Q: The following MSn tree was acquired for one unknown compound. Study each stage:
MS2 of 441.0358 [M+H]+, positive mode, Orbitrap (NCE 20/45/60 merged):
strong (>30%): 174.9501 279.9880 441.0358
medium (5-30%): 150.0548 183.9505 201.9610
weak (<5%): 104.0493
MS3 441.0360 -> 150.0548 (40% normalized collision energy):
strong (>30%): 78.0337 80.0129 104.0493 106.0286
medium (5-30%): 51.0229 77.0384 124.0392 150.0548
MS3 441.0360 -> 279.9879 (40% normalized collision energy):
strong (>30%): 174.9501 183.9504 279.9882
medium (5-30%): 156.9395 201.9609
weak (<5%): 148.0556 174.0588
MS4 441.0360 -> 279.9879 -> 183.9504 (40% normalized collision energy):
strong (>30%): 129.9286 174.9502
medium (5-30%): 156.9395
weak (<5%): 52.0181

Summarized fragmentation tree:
C20H15BrFN4O2+ -(C12H7BrFN3)-> C8H8NO2+
1. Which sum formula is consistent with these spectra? C20H14BrFN4O2
2. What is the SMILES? Fc1ccc(-c2nc3cnc(Br)cn3c2Nc2ccc3c(c2)OCCO3)cc1
